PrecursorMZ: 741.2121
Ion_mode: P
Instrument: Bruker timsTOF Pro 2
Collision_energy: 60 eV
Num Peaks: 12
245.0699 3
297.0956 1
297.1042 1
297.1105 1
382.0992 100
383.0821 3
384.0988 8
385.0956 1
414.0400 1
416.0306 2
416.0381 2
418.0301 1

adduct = [2M+Na]+
neutral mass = 359.1104
formula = C18H18FN3O2S
